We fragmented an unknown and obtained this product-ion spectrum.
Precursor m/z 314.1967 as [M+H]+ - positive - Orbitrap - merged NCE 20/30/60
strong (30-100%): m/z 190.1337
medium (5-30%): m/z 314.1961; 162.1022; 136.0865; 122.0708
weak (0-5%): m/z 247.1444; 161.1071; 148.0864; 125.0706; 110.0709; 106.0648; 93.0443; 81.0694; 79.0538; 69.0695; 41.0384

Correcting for [M+H]+, the parent compound comes out at 314.1967 - 1.0073 = 313.1894 Da.
Formula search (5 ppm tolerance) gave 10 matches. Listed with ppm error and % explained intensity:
C17H31NS2 -1.2 ppm, 8%
C16H27NO5 +1.6 ppm, 8%
C17H23N5O -2.7 ppm, 99%
C10H28N5O4P +4.9 ppm, 61%
Fragment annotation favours C17H23N5O, with a -2.7 ppm error and RDBE of 9.
Here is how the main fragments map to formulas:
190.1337 C11H16N3+, loss of C6H8N2O
162.1022 C9H12N3+, loss of C8H12N2O
136.0865 C7H10N3+, loss of C10H14N2O
122.0708 C6H8N3+, loss of C11H16N2O
110.0709 C5H8N3+, loss of C12H16N2O
69.0695 C5H9+, loss of C12H15N5O
Fragmentation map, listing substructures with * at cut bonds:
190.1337 *CC1CCN(c2cc(C)ncn2)CC1
110.0709 *N(*)c1cc(C)ncn1
This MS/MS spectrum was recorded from Cc1cc(N2CCC(COc3ncnc(C)c3C)CC2)ncn1, which has the formula C17H23N5O.
